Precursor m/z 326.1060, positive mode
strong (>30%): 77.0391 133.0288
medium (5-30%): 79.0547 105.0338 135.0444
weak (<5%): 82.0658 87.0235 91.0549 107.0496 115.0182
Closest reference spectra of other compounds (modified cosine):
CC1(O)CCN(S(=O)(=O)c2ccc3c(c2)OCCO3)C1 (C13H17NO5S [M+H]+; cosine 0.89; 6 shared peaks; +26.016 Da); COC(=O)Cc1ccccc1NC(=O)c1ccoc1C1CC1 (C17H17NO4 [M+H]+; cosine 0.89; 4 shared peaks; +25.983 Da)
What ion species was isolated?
[M+H]+
Provide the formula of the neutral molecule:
C15H19NO5S
Which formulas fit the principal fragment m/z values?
135.0444 C8H7O2+, 133.0288 C8H5O2+, 77.0391 C6H5+
Which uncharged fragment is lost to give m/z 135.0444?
C7H13NO3S
Proposed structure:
COCc1cc(C(=O)O)cc(S(=O)(=O)N2CC=C(C)CC2)c1
Which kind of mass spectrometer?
Bruker timsTOF Pro 2
Collision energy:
60 eV
Collision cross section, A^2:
246.4
